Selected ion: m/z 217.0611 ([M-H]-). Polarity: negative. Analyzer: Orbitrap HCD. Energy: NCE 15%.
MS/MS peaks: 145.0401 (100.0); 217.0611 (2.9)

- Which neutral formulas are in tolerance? C6H11ClN6O (+0.4 ppm), C6H10F4N2O2 (+2.5 ppm), C9H12F2N2S (-2.5 ppm), C11H10N2O3 (-3.5 ppm); 7 CHNOPSFCl formulas within 5 ppm
- Formula: C11H10N2O3
- Exercise: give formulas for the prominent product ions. 145.0401 C8H5N2O-
- Give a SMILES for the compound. O=C(O)CCn1cnc2ccccc2c1=O
